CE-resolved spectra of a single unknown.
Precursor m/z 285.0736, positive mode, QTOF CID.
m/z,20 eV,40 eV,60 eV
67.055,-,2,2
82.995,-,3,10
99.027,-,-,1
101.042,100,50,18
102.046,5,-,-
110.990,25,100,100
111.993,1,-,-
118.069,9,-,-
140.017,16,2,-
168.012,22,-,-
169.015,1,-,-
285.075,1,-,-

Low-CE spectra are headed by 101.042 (C5H9S+); high-CE spectra are headed by 110.990 (C5H3OS+).
1. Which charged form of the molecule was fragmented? [M+H]+
2. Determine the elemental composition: C12H16N2O2S2
3. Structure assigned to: N-[(thiolan-2-yl)methyl]-2-[(thiophen-2-yl)formamido]acetamide
4. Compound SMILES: O=C(CNC(=O)c1cccs1)NCC1CCCS1
